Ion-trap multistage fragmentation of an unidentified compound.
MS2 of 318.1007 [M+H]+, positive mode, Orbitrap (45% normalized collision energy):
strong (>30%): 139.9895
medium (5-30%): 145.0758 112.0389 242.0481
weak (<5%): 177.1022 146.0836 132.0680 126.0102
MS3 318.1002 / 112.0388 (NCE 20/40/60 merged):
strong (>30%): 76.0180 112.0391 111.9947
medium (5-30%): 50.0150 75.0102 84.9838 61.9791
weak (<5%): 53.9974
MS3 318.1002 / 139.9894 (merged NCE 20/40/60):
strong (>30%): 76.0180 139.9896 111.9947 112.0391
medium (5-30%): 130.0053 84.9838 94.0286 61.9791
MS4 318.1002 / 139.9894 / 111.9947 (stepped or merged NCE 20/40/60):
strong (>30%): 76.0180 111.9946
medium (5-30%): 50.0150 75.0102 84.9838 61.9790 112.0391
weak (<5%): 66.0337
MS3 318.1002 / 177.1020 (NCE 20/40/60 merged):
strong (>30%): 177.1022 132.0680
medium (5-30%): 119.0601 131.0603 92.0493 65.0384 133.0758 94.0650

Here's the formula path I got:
C16H17ClN3O2+, minus C10H14N2O gives C6H3ClNO+, minus CO gives C5H3ClN+
C16H17ClN3O2+, minus C6H4ClNO gives C10H13N2O+
- Assigned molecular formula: C16H16ClN3O2
- Compound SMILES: O=C(Nc1ccccc1N1CCOCC1)c1cccnc1Cl
